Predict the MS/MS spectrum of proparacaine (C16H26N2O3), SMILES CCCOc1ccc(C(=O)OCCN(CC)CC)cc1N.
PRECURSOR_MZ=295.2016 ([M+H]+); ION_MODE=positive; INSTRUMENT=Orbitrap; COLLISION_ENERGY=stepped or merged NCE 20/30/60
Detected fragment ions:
295.2021:26 222.1129:26 180.0658:11 178.0865:50 136.0393:57 126.0548:9 108.0442:11 100.1120:100 80.0492:6 72.0806:20 44.0494:14
